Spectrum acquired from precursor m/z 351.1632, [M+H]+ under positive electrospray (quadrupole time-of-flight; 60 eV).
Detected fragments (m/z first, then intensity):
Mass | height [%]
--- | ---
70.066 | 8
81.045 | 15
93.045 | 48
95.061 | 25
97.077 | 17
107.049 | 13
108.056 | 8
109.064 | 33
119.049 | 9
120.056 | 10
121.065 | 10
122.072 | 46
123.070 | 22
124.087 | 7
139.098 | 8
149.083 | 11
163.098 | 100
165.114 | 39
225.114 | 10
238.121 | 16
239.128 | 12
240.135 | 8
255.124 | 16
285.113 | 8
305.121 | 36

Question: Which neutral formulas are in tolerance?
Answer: C17H20F2N4O2 (+1.4 ppm), C16H25ClF2N2O2 (-3.8 ppm), C20H27FS2 (+6.0 ppm), C15H28ClN2O3P (+9.5 ppm); 61 CHNOPSFCl formulas within 10 ppm
Question: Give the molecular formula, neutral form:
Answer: C17H20F2N4O2
Question: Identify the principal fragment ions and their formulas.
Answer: 305.121 C15H15F2N4O+; 255.124 C14H15N4O+; 165.114 C8H13N4+; 163.098 C8H11N4+; 122.072 C6H8N3+; 109.064 C7H9O+; 93.045 C5H5N2+; 81.045 C4H5N2+
Question: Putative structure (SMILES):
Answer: CN(C)c1ccnc(N2CCOC(c3ccc(OC(F)F)cc3)C2)n1
Question: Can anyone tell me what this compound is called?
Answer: 2-{2-[4-(difluoromethoxy)phenyl]morpholin-4-yl}-N,N-dimethylpyrimidin-4-amine
